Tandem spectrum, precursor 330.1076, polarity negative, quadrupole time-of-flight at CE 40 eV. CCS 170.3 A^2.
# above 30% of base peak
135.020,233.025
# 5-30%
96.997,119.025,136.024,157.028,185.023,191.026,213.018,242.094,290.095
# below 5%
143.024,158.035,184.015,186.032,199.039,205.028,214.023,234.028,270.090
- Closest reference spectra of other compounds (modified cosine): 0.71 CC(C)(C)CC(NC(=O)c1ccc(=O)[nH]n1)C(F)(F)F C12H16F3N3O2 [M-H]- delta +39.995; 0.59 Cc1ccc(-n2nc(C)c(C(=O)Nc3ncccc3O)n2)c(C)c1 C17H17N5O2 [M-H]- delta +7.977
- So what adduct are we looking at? [M-H]-
- What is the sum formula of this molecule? C14H16F3N3O3
- Inferred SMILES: o1c(=O)n(CC(=O)N(CC(C)C)CC(F)(F)F)c2ncccc12
